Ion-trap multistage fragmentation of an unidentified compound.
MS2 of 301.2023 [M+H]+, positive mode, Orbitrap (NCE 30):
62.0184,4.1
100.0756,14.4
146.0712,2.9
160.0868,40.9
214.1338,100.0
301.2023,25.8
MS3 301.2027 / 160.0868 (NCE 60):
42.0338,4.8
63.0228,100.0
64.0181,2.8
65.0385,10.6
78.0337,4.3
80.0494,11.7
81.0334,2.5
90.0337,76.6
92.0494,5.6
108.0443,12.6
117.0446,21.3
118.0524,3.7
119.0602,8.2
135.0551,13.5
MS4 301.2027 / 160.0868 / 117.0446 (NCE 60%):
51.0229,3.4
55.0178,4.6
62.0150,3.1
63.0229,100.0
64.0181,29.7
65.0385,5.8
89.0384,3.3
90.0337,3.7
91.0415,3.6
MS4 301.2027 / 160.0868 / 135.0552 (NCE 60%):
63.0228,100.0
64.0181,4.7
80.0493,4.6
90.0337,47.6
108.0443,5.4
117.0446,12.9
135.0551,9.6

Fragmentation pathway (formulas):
C17H25N4O+, minus C8H15NO gives C9H10N3+, minus C2H5N gives C7H5N2+
{"formula": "C17H24N4O", "smiles": "Cc1nc(N2CCCC(CN3CCOCC3)C2)ccc1C#N"}
